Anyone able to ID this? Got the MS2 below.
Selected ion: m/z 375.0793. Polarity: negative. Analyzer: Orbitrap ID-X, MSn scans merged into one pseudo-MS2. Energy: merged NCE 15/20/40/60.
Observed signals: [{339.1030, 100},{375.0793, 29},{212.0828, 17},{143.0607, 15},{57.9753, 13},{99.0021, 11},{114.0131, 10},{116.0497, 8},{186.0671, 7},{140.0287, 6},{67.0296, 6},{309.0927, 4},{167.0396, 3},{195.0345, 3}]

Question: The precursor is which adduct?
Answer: [M+Cl]-
Question: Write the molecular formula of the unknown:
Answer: C16H16N6OS
Question: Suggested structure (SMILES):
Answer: Cc1nnc(N2CC(NC(=O)c3cccc(-n4cccn4)c3)C2)s1
